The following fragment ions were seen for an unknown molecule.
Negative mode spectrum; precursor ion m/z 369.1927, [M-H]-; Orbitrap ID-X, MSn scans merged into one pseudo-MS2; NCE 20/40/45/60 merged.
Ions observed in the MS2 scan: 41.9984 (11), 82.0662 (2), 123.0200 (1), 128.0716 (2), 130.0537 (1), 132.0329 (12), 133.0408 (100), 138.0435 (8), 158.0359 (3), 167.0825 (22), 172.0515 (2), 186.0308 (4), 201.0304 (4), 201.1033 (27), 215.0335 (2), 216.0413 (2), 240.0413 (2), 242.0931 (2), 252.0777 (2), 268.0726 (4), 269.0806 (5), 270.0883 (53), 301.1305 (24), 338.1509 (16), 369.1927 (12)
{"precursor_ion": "C20H25N4O3-", "fragments": "270.0883 C14H12N3O3-; 201.1033 C12H13N2O-; 133.0408 C7H5N2O-", "formula": "C20H26N4O3", "groups": "amide, benzene ring, piperidine, imidazole", "smiles": "CNC(=O)C1CCCCN1C(=O)c1ccc2c(c1)[nH]c(=O)n2C1CCCC1"}
